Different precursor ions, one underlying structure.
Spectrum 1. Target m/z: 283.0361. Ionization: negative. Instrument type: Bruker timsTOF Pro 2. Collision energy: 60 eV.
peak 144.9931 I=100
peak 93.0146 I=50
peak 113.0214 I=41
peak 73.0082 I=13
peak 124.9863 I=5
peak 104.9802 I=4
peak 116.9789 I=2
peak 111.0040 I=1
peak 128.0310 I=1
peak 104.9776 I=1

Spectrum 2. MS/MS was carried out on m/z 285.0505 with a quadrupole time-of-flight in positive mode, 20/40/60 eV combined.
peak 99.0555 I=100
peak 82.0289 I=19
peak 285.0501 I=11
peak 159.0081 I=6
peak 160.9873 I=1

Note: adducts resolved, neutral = 284.0434 from 283.0361 as [M-H]-, 284.0432 from 285.0505 as [M+H]+.
Suggest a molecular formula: C12H10F2N2O2S. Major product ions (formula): from the [M-H]- precursor, 144.9931 C6H3F2S-; 124.9863 C6H2FS-; 113.0214 C6H3F2-; 93.0146 C6H2F-; 73.0082 C6H-. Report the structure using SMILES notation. Cc1cc(NC(=O)CSc2ccc(F)c(F)c2)on1.
